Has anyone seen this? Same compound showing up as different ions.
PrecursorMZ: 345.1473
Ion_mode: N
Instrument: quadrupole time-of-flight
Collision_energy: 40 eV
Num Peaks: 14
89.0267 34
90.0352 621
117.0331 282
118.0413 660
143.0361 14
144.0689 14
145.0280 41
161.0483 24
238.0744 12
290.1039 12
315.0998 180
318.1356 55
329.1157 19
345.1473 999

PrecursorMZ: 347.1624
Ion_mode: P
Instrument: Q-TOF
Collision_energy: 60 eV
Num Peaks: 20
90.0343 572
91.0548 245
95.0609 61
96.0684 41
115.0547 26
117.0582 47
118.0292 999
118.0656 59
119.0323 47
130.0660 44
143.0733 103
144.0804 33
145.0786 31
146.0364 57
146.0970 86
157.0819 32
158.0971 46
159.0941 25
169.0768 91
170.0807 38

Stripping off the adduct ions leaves 346.1546 from 345.1473 as [M-H]-; 346.1551 from 347.1624 as [M+H]+.
What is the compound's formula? C19H18N6O. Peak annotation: from the [M-H]- precursor, 315.0998 C17H11N6O-, 118.0413 C6H4N3-. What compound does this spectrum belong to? N-[5-ethyl-1-(2-methylphenyl)-1H-pyrazol-4-yl]-1H-1,2,3-benzotriazole-5-carboxamide. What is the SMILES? CCc1c(NC(=O)c2ccc3[nH]nnc3c2)cnn1-c1ccccc1C.
